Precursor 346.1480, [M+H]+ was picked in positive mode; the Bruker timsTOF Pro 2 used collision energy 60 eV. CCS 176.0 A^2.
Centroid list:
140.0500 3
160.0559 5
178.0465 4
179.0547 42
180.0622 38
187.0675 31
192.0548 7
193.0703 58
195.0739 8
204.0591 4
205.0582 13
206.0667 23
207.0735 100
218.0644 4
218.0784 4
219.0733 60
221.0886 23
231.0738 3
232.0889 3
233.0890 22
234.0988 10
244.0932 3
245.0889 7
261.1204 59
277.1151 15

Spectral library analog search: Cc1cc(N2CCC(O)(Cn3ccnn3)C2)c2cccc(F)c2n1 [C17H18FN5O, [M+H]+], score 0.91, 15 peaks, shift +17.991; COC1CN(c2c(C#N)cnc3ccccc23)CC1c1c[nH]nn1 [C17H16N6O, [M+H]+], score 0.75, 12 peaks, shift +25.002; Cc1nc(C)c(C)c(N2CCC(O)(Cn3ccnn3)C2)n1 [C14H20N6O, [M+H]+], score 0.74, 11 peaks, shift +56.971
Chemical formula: C17H17F2N5O
Deduce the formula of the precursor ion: C17H18F2N5O+
Molecule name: 1-(7,8-difluoro-2-methylquinolin-4-yl)-3-[(1H-1,2,3-triazol-1-yl)methyl]pyrrolidin-3-ol
Give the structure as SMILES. Cc1cc(N2CCC(O)(Cn3ccnn3)C2)c2ccc(F)c(F)c2n1
